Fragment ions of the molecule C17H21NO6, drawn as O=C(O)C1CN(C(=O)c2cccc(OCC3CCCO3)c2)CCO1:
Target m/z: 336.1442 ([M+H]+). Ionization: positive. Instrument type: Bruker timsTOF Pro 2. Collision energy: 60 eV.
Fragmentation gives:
>30%: [93.034 / 121.029]
5-30%: [85.065 / 91.056]
<5%: [77.039 / 79.055 / 103.054 / 105.070 / 107.050 / 115.055 / 116.063 / 130.043 / 131.050 / 205.086]
